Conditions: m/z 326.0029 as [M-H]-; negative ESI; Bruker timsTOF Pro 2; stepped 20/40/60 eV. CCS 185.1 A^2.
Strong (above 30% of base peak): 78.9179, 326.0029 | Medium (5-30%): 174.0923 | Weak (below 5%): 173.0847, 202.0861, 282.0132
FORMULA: C13H14BrNO4
PRECURSOR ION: C13H13BrNO4-
SMILES: COc1ccc(CNC(=O)C2(C(=O)O)CC2)cc1Br
